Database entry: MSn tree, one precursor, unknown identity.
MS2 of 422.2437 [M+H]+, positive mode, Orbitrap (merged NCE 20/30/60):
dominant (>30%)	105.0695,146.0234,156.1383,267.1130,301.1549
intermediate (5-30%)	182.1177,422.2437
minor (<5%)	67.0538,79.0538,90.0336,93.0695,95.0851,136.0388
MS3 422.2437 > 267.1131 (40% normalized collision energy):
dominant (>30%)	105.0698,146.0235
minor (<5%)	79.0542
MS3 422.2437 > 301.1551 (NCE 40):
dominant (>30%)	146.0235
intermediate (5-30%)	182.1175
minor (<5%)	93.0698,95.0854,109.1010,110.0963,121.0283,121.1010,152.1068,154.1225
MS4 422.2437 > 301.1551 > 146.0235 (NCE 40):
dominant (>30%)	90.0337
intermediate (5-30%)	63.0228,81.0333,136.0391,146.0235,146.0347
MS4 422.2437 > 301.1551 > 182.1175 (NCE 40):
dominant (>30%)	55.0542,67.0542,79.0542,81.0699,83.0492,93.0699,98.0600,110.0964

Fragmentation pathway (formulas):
C25H32N3O3+ -(C9H17NO)-> C16H15N2O2+
C25H32N3O3+ -(C8H11N)-> C17H21N2O3+ -(C9H17NO)-> C8H4NO2+
C25H32N3O3+ -(C8H11N)-> C17H21N2O3+ -(C7H5NO)-> C10H16NO2+
formula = C25H31N3O3
smiles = O=C(NCCc1ccccc1)c1ccc(NC(=O)N2CCC(C3CCOCC3)C2)cc1
